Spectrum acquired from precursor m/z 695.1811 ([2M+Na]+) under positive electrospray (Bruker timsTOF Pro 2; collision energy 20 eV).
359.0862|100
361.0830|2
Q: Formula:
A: C16H20N2O2S2
Q: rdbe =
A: 8
